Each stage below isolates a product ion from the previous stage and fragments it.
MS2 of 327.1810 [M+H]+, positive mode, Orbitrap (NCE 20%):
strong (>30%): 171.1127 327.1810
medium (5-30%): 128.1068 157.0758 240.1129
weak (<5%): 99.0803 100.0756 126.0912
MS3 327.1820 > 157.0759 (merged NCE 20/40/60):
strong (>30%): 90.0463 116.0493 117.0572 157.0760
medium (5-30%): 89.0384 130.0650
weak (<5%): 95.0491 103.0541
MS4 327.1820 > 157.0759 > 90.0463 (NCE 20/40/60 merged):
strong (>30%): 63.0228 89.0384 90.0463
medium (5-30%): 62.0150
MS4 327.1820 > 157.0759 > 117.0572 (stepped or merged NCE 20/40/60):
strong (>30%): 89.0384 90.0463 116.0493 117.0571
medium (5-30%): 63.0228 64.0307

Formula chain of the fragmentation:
C18H23N4O2+ -(C8H14N2O2)-> C10H9N2+ -(C3H3N2)-> C7H6+
C18H23N4O2+ -(C8H14N2O2)-> C10H9N2+ -(C2H2N)-> C8H7N+
1. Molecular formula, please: C18H22N4O2
2. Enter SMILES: Cc1ccc(-c2nc(C#N)c(NCCCN3CCOCC3)o2)cc1
